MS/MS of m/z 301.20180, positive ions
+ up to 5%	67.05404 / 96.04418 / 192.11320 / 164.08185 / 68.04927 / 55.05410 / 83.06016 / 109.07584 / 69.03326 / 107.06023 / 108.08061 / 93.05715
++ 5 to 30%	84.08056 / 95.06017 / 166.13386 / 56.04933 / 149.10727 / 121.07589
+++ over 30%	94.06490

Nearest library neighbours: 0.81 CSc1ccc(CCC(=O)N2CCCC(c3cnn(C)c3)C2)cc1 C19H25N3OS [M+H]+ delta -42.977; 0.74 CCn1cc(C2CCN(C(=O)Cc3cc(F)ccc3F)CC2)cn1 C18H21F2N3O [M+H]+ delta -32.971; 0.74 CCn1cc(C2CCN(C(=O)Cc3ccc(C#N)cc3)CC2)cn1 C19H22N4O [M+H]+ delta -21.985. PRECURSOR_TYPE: [M+H]+. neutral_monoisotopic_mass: 300.1950. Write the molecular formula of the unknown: C17H24N4O. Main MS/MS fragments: 166.13386 C9H16N3+, 149.10727 C9H13N2+, 121.07589 C7H9N2+, 95.06017 C5H7N2+, 94.06490 C6H8N+, 84.08056 C5H10N+, 67.05404 C5H7+, 56.04933 C3H6N+. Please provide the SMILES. CC(CC(=O)N1CCC(c2ccnn2C)CC1)n1cccc1. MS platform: Orbitrap ID-X. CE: NCE 60%.
